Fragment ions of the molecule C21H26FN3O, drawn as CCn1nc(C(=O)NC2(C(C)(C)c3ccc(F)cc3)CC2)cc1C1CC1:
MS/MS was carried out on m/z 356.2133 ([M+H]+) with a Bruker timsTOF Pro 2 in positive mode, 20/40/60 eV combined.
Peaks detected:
<peaks>
> 356.214/12 "C21H27FN3O+"
> 180.114/5 "C9H14N3O+"
> 177.108/3 "C12H14F+"
> 163.088/100 "C9H11N2O+"
> 135.056/22 "C7H7N2O+"
> 77.039/5
</peaks>
Ion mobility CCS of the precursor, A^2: 185.4
